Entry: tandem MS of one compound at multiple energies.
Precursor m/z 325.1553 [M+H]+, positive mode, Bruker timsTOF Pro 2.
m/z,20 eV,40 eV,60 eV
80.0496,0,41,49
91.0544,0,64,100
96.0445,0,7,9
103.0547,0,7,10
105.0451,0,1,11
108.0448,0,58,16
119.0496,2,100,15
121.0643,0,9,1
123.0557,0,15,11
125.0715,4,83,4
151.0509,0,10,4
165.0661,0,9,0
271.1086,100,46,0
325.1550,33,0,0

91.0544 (C7H7+) becomes the base peak at high energy, while 271.1086 (C15H15N2O3+) holds that role at low energy.
fragments	271.1086 C15H15N2O3+, 151.0509 C7H7N2O2+, 125.0715 C6H9N2O+, 123.0557 C6H7N2O+, 119.0496 C8H7O+, 108.0448 C6H6NO+, 105.0451 C6H5N2+, 103.0547 C8H7+
formula	C19H20N2O3
smiles	O=C(NCc1ccnc(OCC2CC2)c1)C1Cc2ccccc2O1
